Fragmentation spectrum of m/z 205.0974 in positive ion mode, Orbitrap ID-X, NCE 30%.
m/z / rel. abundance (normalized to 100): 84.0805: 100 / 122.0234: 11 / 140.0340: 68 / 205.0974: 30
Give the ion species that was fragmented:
[M+H]+
Formula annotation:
C11H12N2O2
Elemental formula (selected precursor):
C11H13N2O2+
Structure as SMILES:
O=C1c2cccnc2OCC2CCCN12
